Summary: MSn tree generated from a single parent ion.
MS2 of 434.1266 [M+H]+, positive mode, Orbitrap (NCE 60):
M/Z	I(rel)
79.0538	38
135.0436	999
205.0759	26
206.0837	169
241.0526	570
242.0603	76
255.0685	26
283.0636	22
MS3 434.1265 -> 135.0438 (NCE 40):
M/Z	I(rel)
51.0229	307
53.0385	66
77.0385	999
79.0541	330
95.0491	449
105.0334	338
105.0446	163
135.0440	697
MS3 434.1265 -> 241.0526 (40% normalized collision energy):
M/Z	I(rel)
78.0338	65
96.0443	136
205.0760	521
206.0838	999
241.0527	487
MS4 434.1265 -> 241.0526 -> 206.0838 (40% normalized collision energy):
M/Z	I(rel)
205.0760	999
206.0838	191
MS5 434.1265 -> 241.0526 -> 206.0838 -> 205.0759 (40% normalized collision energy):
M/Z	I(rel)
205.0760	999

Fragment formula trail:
C24H21ClN3O3+ -(C16H14ClN3O)-> C8H7O2+
C24H21ClN3O3+ -(C10H11NO3)-> C14H10ClN2+ -(Cl)-> C14H10N2+ -(H)-> C14H9N2+
- Elemental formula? C24H20ClN3O3
- Identify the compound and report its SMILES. O=C(CCc1c(-c2ccc(Cl)cc2)nc2ccccn12)NCc1ccc2c(c1)OCO2
- Which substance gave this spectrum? N-[(2H-1,3-BENZODIOXOL-5-YL)METHYL]-3-[2-(4-CHLOROPHENYL)IMIDAZO[1,2-A]PYRIDIN-3-YL]PROPANAMIDE
